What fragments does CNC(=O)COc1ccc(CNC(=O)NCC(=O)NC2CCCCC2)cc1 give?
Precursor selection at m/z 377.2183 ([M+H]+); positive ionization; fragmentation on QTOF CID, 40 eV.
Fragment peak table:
[
72.045 0.52 C3H6NO+
75.056 0.19 C2H7N2O+
83.086 0.11 C6H11+
100.112 0.55 C6H14N+
101.035 0.04 C3H5N2O2+
107.050 0.10 C7H7O+
157.134 1.00 C8H17N2O+
178.087 0.67 C10H12NO2+
183.114 0.02 C9H15N2O2+
]
Ion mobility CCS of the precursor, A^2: 186.5
